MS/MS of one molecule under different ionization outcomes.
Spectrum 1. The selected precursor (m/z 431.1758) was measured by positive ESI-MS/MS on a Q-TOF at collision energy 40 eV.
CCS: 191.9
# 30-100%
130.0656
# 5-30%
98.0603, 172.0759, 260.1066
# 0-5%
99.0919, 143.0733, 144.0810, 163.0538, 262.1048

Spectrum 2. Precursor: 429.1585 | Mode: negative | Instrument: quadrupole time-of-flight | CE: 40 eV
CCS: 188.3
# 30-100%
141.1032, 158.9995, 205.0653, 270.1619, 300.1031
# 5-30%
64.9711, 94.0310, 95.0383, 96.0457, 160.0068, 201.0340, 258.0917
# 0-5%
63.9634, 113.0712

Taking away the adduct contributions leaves 430.1685 from 431.1758 as [M+H]+; 430.1658 from 429.1585 as [M-H]-.
Empirical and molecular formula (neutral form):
C21H26N4O4S
Note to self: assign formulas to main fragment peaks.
from the [M-H]- precursor, 270.1619 C16H20N3O-, 205.0653 C7H13N2O3S-, 141.1032 C7H13N2O-, 96.0457 C5H6NO-, 94.0310 C5H4NO-
Elucidated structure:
Cc1noc(C)c1S(=O)(=O)N1CCCN(C(=O)CCc2c[nH]c3ccccc23)CC1
